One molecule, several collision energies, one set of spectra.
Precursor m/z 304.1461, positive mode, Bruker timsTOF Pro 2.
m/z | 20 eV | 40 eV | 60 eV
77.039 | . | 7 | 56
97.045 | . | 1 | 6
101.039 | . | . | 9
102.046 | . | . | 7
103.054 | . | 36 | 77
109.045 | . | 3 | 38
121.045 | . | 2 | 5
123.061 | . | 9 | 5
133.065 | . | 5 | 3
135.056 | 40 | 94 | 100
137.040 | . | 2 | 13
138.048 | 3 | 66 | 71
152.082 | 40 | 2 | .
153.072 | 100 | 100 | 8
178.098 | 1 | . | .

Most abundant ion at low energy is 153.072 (C9H10FO+); at high energy it is 135.056 (C7H7N2O+).
Question: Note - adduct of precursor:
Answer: [M+H]+
Question: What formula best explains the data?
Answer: C16H18FN3O2
Question: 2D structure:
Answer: COc1ccc(F)cc1C(C)NC(=O)c1cc2n(n1)CCC2
